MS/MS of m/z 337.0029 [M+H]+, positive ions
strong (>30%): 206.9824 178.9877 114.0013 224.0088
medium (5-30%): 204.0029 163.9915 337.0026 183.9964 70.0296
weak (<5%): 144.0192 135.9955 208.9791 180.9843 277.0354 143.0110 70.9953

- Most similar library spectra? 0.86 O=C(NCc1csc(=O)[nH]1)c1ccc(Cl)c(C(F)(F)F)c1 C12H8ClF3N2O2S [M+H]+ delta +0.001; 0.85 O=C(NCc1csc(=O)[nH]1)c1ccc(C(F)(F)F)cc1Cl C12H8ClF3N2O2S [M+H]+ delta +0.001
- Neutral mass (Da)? 335.9947
- Empirical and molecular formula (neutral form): C12H8ClF3N2O2S
- Major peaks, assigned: 224.0088 C8H6ClF3NO+, 183.9964 C8H4ClFNO+, 178.9877 C7H3ClF3+, 114.0013 C4H4NOS+
- Assigned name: 4-chloro-N-[(2-oxo-2,3-dihydro-1,3-thiazol-4-yl)methyl]-2-(trifluoromethyl)benzamide
- Structure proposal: O=C(NCc1csc(=O)[nH]1)c1ccc(Cl)cc1C(F)(F)F
- MS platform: Bruker timsTOF Pro 2
- Energy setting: 20/40/60 eV combined
- CCS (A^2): 169.2
